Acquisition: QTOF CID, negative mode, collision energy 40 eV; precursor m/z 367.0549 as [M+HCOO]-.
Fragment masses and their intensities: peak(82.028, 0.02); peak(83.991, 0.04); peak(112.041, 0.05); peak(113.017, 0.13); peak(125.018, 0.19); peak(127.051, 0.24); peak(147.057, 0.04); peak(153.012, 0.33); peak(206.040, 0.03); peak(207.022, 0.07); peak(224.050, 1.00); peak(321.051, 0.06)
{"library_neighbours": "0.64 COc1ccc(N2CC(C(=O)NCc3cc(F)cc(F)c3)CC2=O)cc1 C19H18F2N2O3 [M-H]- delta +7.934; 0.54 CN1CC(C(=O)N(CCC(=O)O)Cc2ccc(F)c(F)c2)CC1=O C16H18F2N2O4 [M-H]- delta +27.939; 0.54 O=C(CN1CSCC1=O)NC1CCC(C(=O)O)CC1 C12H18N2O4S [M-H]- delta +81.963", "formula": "C13H14N4O2S2", "precursor_ion": "C14H15N4O4S2-", "fragments": "321.051 C13H13N4O2S2-, 224.050 C9H10N3O2S-, 153.012 C6H5N2OS-, 127.051 C5H7N2O2-, 125.018 C5H5N2S-, 113.017 C4H5N2S-, 112.041 C5H6NO2-, 83.991 C3H2NS-", "neutral_losses": "CH2O2 (formic acid from the adduct) to 321.051", "smiles": "O=C(NCc1cscn1)C1CC1C(=O)NCc1cscn1"}
